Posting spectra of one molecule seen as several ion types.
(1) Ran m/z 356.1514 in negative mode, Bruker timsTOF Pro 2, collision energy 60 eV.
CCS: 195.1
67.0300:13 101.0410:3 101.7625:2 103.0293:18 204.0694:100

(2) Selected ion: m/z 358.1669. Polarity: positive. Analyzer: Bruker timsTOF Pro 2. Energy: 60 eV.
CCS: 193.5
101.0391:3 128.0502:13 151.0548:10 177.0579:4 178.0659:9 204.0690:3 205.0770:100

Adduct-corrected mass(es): 357.1587 from 356.1514 as [M-H]-, 357.1596 from 358.1669 as [M+H]+.
Proposed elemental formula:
C21H19N5O
Key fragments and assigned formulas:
from the [M+H]+ precursor, 205.0770 C14H9N2+, 204.0690 C14H8N2+, 128.0502 C9H6N+
Deduced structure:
n1cccn1CC(C)NC(=O)c1cc(-c2cccnc2)nc2ccccc12
